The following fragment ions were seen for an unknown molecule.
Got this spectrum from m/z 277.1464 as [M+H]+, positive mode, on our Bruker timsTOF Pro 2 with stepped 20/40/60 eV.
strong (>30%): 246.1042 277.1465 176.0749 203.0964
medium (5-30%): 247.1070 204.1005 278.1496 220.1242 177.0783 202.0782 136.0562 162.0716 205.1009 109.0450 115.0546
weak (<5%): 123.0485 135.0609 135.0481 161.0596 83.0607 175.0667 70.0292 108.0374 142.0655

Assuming [M+H]+, what neutral mass results? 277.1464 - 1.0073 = 276.1391 Da.
Filtering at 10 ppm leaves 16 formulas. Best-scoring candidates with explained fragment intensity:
C14H17FN4O +1.8 ppm, 79%
C9H17F5N4 +6.5 ppm, 39%
C7H14F2N10 +7.3 ppm, 46%
C9H20N6O2S +8.3 ppm, 49%
The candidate C14H17FN4O wins on explained fragment intensity; error +1.8 ppm, RDBE 8.
The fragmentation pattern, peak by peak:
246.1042 C13H13FN3O+, loss of methylamine (CH5N)
220.1242 C12H15FN3+, loss of C2H3NO
202.0782 C11H9FN3+, loss of C3H9NO
176.0749 C10H9FN2+, loss of C4H9N2O
136.0562 C8H7FN+, loss of C6H11N3O
135.0481 C8H6FN+, loss of C6H12N3O
109.0450 C7H6F+, loss of C7H12N4O; fluorobenzyl
83.0607 C4H7N2+, loss of C10H11FN2O
Formula C14H17FN4O - structure CNC(=O)NC(C)c1ccc(-n2ccnc2C)c(F)c1.
